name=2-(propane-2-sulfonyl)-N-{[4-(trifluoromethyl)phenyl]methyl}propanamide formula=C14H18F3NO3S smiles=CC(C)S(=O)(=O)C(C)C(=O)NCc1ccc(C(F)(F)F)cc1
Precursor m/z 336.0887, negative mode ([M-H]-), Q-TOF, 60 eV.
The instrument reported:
Product m/z, I, annotation
63.9636, 630, O2S-
91.9937, 90, 
93.0022, 1000, C2H5O2S-
145.0262, 99, C7H4F3-
154.0462, 33, C8H6F2N-
210.0721, 45, 
